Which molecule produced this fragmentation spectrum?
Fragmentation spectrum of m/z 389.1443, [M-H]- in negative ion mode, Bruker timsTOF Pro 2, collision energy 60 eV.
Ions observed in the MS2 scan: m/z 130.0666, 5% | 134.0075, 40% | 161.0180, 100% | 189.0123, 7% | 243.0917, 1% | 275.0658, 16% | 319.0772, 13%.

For [M-H]- the neutral molecule weighs 389.1443 + 1.0073 = 390.1516.
121 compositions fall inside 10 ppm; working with C22H22N4OS (+0.4 ppm; RDBE 14).
Interpreting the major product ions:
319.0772 C18H13N3OS-, loss of C4H8N
189.0123 C9H5N2OS-, loss of C13H16N2
161.0180 C8H5N2S-, loss of C14H16N2O
134.0075 C7H4NS-, loss of C15H17N3O
130.0666 C9H8N-, loss of C13H13N3OS
Spectrum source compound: CN(Cc1ccc2nc(NC(=O)c3cn(C)c4ccccc34)sc2c1)C1CC1, C22H22N4OS.
